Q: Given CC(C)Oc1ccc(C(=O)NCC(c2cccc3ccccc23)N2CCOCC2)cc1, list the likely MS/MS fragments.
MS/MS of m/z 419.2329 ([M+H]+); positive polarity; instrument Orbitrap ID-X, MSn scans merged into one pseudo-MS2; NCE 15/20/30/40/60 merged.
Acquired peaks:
{57.070, 3} {65.039, 64} {71.085, 8} {85.101, 5} {93.033, 4} {111.044, 11} {121.028, 100} {121.039, 19} {127.148, 3} {149.023, 12} {163.075, 43} {332.164, 27} {419.232, 3}
